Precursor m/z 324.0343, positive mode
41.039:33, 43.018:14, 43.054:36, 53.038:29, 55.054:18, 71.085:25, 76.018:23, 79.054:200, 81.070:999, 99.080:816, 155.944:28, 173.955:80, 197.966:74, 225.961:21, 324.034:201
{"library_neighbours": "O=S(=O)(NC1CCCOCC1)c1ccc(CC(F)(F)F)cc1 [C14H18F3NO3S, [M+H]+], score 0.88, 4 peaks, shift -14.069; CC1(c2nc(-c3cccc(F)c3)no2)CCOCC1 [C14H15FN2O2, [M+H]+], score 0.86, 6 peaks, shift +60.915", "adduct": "[M+H]+", "neutral_mass": "323.0269", "formula": "C13H14BrN3O2", "smiles": "CC1(C)CCC(c2nc(-c3ccc(Br)cn3)no2)O1", "instrument": "Orbitrap ID-X, MSn scans merged into one pseudo-MS2", "collision_energy": "NCE 20/30/40/60 merged"}
